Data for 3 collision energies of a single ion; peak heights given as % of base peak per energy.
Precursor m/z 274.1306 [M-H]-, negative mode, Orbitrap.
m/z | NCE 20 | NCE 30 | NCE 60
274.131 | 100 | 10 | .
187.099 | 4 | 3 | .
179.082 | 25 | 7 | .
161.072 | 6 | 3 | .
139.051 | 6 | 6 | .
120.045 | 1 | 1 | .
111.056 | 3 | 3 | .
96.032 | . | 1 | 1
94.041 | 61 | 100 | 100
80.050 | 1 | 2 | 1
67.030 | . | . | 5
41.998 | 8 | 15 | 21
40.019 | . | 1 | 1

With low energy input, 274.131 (C13H16N5O2-) is the prominent product ion; with high energy input, 94.041 (C4H4N3-) is.
Q: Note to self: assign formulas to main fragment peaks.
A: 179.082 C9H11N2O2-; 94.041 C4H4N3-
Q: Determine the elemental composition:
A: C13H17N5O2
Q: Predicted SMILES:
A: Cc1noc(C2CC(O)C(CNc3cnccn3)C2)n1
Q: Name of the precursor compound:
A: (1R,2R,4S)-4-(3-methyl-1,2,4-oxadiazol-5-yl)-2-{[(pyrazin-2-yl)amino]methyl}cyclopentan-1-ol
